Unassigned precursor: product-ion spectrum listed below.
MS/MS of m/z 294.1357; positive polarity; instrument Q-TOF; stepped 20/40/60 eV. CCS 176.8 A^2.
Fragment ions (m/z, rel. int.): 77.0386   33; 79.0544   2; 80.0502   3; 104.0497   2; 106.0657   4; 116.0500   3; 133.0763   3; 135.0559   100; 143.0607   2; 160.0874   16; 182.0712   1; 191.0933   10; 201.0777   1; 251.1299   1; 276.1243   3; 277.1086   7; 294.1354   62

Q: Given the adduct [M+H]+, what is the neutral mass? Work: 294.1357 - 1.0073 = 293.1284 Da.
Accurate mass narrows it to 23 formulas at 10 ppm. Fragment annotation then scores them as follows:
C13H16FN5O2 -1.3 ppm, 93%
C16H15N5O +2.6 ppm, 99%
C13H19N5OS -8.9 ppm, 93%
The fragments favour C16H15N5O (+2.6 ppm; RDBE 12).
Annotated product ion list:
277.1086 C16H13N4O+, loss of ammonia (H3N)
160.0874 C9H10N3+, loss of C7H6N2O
135.0559 C7H7N2O+, loss of C9H9N3
77.0386 C6H5+, loss of C10H11N5O; phenyl
Fragment-to-structure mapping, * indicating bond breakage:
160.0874 *Nc1cnn(-c2ccccc2)c1
135.0559 *C(=O)c1cc(C2CC2)[nH]n1
77.0386 *c1ccccc1
Pretty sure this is c1ccccc1-n1cc(NC(=O)c2cc(C3CC3)[nH]n2)cn1 - formula checks out as C16H15N5O.
